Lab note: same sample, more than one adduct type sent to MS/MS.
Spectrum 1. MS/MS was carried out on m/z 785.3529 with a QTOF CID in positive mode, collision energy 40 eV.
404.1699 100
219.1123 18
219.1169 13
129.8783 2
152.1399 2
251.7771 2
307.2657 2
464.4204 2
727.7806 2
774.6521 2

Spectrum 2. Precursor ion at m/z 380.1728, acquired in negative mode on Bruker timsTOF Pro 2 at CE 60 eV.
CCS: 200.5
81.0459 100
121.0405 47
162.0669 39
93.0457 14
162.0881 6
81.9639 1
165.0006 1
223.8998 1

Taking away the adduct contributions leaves 381.1818 from 785.3529 as [2M+Na]+, 381.1801 from 380.1728 as [M-H]-.
1. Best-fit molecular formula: C20H23N5O3
2. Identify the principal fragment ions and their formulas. from the [M-H]- precursor, 162.0669 C8H8N3O-, 93.0457 C5H5N2-, 81.0459 C4H5N2-
3. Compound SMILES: Cc1cnn(Cc2cc(C(=O)Nc3ccccc3N3CCC(O)CC3)no2)c1
